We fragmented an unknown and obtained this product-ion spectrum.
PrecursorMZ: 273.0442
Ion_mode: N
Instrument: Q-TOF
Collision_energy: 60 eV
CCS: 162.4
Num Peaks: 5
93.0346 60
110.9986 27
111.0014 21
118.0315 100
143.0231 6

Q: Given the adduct [M-H]-, what is the neutral mass? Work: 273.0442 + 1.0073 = 274.0515 Da.
Accurate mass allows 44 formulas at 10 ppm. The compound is C14H11ClN2O2 (+2.1 ppm, 10 rings plus double bonds).
Observed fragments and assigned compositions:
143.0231 C8H3N2O-, loss of C6H7ClO
118.0315 C7H4NO-, loss of C7H6ClNO
111.0014 C6H4Cl-, loss of C8H6N2O2
Substructure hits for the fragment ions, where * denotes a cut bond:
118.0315 *c1ccc(C(N)=O)cc1
111.0014 *c1ccc(Cl)cc1
Answer: 4-(4-chlorobenzamido)benzamide; C14H11ClN2O2; NC(=O)c1ccc(NC(=O)c2ccc(Cl)cc2)cc1
